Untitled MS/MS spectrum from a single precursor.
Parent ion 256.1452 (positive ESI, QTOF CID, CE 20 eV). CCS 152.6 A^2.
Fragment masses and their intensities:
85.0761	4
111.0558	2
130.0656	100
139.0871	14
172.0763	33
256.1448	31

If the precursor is [M+H]+, then M = 256.1452 - 1.0073 = 255.1379 Da.
11 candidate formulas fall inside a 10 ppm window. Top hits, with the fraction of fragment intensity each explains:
C7H19ClFN7 +1.9 ppm, 24%
C15H17N3O +3.0 ppm, 100%
C8H14FN9 +9.0 ppm, 68%
Second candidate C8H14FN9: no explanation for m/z 172.0763. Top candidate C15H17N3O: C11H10NO+.
Given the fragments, C15H17N3O is the most plausible formula (+3.0 ppm; RDBE 9).
Identify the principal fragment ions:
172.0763 C11H10NO+, loss of C4H8N2
139.0871 C7H11N2O+, loss of C8H7N
130.0656 C9H8N+, loss of C6H10N2O
85.0761 C4H9N2+, loss of C11H9NO
Identity: N-(2-cyanoethyl)-3-(1H-indol-1-yl)-N-methylpropanamide, C15H17N3O, structure CN(CCC#N)C(=O)CCn1ccc2ccccc21.
